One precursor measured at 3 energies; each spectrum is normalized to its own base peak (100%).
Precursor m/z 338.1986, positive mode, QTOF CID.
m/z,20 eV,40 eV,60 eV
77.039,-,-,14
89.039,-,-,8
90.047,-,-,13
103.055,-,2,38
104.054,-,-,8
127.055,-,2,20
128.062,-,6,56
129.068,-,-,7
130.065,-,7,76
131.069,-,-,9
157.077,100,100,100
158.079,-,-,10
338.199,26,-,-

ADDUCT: [M+H]+
FRAGMENTS: 157.077 C10H9N2+; 130.065 C9H8N+; 128.062 C10H8+; 127.055 C10H7+; 103.055 C8H7+; 90.047 C7H6+; 77.039 C6H5+
FORMULA: C19H23N5O
SMILES: Cc1cnn(CC2CN(Cc3ccc(-n4cccn4)cc3)CCO2)c1
